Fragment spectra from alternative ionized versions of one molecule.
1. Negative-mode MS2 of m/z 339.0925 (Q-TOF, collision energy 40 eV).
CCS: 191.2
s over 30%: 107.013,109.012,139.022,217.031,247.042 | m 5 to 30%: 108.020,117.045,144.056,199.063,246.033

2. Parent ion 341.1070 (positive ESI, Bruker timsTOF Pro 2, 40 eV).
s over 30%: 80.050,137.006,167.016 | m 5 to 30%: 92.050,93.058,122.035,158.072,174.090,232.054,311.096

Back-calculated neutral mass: 340.0998 from 339.0925 as [M-H]-; 340.0997 from 341.1070 as [M+H]+.
1. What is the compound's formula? C17H16N4O2S
2. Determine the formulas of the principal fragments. from the [M-H]- precursor, 247.042 C11H9N3O2S-, 199.063 C10H7N4O-, 139.022 C7H7OS-, 109.012 C6H5S-, 108.020 C4H2N3O-
3. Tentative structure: O=C(Nc1cnn(Cc2ccncc2)c1)c1cc2c(s1)CCOC2
